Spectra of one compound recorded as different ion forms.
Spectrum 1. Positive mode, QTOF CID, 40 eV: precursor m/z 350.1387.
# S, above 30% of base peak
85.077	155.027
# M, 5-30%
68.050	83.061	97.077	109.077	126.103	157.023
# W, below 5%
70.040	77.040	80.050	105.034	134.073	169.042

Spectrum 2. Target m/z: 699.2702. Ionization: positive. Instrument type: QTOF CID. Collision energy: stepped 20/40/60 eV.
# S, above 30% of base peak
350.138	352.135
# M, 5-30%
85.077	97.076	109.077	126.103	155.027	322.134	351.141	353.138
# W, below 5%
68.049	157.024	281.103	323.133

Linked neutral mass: 349.1314 from 350.1387 as [M+H]+; 349.1315 from 699.2702 as [2M+H]+
Formula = C16H20ClN5O2
Fragments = from the [2M+H]+ precursor, 350.138 C16H21ClN5O2+, 155.027 C8H8ClO+, 109.077 C6H9N2+, 97.076 C5H9N2+, 85.077 C4H9N2+
Smiles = COc1ccc(CCC(=O)N2CC(N)C(n3ccnn3)C2)cc1Cl
